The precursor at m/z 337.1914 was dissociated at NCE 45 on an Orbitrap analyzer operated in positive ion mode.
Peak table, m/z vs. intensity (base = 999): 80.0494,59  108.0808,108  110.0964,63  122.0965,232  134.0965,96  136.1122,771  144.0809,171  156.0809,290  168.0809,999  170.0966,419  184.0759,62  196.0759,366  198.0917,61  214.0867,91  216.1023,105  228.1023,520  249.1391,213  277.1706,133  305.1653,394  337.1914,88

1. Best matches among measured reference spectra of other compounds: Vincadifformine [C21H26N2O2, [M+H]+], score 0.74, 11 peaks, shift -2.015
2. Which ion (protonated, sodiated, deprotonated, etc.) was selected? [M+H]+
3. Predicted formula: C21H24N2O2
4. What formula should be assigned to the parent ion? C21H25N2O2+
5. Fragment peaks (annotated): 305.1653 C20H21N2O+, 228.1023 C14H14NO2+, 196.0759 C13H10NO+, 170.0966 C12H12N+, 168.0809 C12H10N+, 156.0809 C11H10N+, 136.1122 C9H14N+, 122.0965 C8H12N+
